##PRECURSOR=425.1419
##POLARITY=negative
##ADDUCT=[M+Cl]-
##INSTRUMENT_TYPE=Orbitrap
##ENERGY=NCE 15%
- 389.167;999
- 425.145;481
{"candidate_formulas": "C19H26N4O3S (-0.2 ppm), C18H28ClFN2O4 (+0.9 ppm), C14H29F3N4OS2 (-2.5 ppm), C16H33ClF2N2S2 (-4.3 ppm), C17H31N2O4PS (-4.4 ppm); 53 CHNOPSFCl formulas within 5 ppm", "formula": "C19H26N4O3S", "precursor_ion": "C19H26ClN4O3S-", "neutral_losses": "ClH (hydrogen chloride) to 389.167", "smiles": "CCNS(=O)(=O)c1ccc(C)c(C(=O)N2CCCCC2c2ccnn2C)c1"}
